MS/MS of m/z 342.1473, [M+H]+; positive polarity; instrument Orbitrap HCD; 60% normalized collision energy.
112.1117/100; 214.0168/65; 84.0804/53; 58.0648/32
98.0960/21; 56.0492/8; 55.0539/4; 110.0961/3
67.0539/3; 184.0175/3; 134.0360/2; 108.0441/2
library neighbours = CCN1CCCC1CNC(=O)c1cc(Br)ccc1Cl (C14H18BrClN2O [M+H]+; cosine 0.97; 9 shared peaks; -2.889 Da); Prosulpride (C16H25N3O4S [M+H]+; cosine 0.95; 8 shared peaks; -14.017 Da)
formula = C15H23N3O4S
fragments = 214.0168 C8H8NO4S+, 112.1117 C7H14N+, 98.0960 C6H12N+, 84.0804 C5H10N+, 58.0648 C3H8N+
class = Benzenesulfonamides
groups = amide, methoxy, tertiary amine, sulfonamide, benzene ring, pyrrolidine
smiles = CCN1CCCC1CNC(=O)c1cc(S(N)(=O)=O)ccc1OC
name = Levosulpiride
